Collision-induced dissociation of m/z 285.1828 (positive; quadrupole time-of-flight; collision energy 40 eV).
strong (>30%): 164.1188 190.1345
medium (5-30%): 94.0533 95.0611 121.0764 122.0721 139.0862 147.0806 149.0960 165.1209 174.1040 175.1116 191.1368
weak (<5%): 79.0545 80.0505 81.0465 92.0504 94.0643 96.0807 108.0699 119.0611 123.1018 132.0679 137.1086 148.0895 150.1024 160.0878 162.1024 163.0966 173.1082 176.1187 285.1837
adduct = [M+H]+
neutral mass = 284.1749
precursor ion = C15H21N6+
formula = C15H20N6
groups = aniline nitrogen; piperazine; pyrimidine
smiles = CCc1cc(C)nc(N2CCN(c3ccnnc3)CC2)n1
name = 4-ethyl-6-methyl-2-[4-(pyridazin-4-yl)piperazin-1-yl]pyrimidine
